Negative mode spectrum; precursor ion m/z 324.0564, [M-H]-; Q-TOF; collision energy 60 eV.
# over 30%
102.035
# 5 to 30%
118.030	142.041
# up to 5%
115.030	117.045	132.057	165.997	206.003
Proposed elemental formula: C15H11N5O2S
Name: 3-cyano-N-(1-phenyl-1H-1,2,4-triazol-3-yl)benzene-1-sulfonamide
Structure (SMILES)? N#Cc1cccc(S(=O)(=O)Nc2ncn(-c3ccccc3)n2)c1
